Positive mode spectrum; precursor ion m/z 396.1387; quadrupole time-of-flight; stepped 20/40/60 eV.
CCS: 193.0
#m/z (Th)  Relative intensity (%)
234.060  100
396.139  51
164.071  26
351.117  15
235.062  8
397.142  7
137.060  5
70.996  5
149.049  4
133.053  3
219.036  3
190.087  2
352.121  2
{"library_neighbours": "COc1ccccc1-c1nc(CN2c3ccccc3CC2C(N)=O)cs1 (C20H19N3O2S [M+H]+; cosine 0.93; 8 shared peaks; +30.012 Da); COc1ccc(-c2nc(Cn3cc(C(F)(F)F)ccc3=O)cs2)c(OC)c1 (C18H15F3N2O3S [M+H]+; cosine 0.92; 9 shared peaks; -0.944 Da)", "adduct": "[M+H]+", "formula": "C21H21N3O3S", "fragments": "351.117 C20H19N2O2S+; 234.060 C12H12NO2S+; 137.060 C8H9O2+; 133.053 C8H7NO+", "groups": "amide; methoxy; aniline nitrogen; benzene ring; thiazole", "smiles": "COc1ccc(-c2nc(CN3c4ccccc4CC3C(N)=O)cs2)c(OC)c1"}
